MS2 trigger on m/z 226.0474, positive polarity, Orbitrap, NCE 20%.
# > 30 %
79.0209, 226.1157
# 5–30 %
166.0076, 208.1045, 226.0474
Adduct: [M+Na]+
Formula: C11H9NO3
